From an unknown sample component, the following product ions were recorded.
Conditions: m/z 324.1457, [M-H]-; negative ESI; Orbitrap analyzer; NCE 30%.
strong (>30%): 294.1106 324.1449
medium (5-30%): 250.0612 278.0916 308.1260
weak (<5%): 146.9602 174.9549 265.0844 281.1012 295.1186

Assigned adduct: [M-H]-. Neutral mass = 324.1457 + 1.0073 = 325.1530 Da.
Neutral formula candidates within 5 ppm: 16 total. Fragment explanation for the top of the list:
C14H23ClF3N3 -0.9 ppm, 85%
C9H20F5N5O2 -2.3 ppm, 93%
C17H19N5O2 -2.8 ppm, 93%
C9H21ClFN9O -3.6 ppm, 93%
Tie-break: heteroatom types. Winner C17H19N5O2 (-2.8 ppm, RDBE 11); runner-up C9H20F5N5O2 needs more element kinds.
Main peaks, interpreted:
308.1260 C17H16N4O2-, loss of H2N
295.1186 C16H15N4O2-, loss of CH3N
294.1106 C16H14N4O2-, loss of CH4N
278.0916 C16H12N3O2-, loss of CH6N2
265.0844 C15H11N3O2-, loss of C2H7N2
250.0612 C14H8N3O2-, loss of C3H10N2
What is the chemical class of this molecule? Isoquinolines and derivatives / Isoquinoline quinones
Verdict: Pixantrone, formula C17H19N5O2, SMILES NCCNc1ccc(NCCN)c2c1C(=O)c1ccncc1C2=O.
